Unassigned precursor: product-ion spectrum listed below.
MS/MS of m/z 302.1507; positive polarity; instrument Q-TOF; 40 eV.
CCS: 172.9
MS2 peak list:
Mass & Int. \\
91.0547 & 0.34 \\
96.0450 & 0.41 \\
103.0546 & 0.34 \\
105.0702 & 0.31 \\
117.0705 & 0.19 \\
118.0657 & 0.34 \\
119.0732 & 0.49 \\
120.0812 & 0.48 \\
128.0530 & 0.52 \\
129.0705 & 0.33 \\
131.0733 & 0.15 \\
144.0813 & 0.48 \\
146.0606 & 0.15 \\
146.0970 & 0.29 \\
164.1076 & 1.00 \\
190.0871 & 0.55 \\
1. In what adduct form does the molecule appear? [M+H]+
2. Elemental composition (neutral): C16H19N3O3
3. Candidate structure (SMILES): Cc1conc1CNC(=O)N1CCOC(c2ccccc2)C1
